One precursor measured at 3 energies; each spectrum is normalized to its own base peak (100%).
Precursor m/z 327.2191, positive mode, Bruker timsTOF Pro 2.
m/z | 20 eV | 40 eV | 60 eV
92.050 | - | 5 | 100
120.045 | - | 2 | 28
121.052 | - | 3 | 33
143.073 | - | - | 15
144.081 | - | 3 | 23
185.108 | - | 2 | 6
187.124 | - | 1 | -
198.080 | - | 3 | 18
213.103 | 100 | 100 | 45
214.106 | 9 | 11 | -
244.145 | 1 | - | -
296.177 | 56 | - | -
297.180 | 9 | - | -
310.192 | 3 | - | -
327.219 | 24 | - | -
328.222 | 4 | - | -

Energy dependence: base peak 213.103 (C13H13N2O+) at low CE -> 92.050 (C6H6N+) at high CE.
Precursor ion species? [M+H]+
Top-ranked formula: C19H26N4O
Proposed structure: Cc1cc(C(=O)N(C)C(CN)C2CC2)c(C)n1Cc1ccncc1
